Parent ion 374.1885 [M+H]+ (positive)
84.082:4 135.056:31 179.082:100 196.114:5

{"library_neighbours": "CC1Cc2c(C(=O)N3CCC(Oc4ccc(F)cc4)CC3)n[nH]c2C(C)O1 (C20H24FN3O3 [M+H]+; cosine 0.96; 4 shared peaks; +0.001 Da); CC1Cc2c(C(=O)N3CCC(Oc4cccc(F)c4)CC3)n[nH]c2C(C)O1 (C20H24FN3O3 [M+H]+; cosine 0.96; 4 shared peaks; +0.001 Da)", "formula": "C20H24FN3O3", "fragments": "196.114 C11H15FNO+; 84.082 C5H10N+", "smiles": "CC1Cc2c(C(=O)N3CCC(Oc4ccccc4F)CC3)n[nH]c2C(C)O1", "instrument": "Bruker timsTOF Pro 2", "collision_energy": "40 eV", "ccs": "192.1"}
